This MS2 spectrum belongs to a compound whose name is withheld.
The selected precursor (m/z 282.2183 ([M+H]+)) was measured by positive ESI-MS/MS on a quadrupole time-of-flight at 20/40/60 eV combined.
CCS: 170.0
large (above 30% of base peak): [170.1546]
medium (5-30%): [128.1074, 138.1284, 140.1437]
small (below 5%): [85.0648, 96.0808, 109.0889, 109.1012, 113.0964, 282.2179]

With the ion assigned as [M+H]+, the free molecule has mass 282.2183 - 1.0073 = 281.2110.
Within 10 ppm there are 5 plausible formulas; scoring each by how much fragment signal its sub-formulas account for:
C8H27N9S 0.0 ppm, 0%
C15H27N3O2 +2.5 ppm, 100%
C10H28ClN7 +5.5 ppm, 0%
C8H24FN9O +8.0 ppm, 12%
Alternative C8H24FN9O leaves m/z 170.1546 unexplained; C15H27N3O2 annotates it as C10H20NO+.
C15H27N3O2 (+2.5 ppm, RDBE 4) gives the best fit to the product ions.
Breaking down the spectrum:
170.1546 C10H20NO+, loss of C5H8N2O
140.1437 C9H18N+, loss of C6H10N2O2
138.1284 C9H16N+, loss of C6H12N2O2
128.1074 C7H14NO+, loss of C8H14N2O
96.0808 C6H10N+, loss of C9H18N2O2
Fragment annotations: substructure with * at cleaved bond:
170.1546 *CN1CCCC1(CCC)COC
140.1437 *CN1CCCC1(C*)CCC
138.1284 *CN1CCCC1(C*)CCC
This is 5-{[2-(methoxymethyl)-2-propylpyrrolidin-1-yl]methyl}-3-propyl-1,2,4-oxadiazole (C15H27N3O2): CCCc1noc(CN2CCCC2(CCC)COC)n1
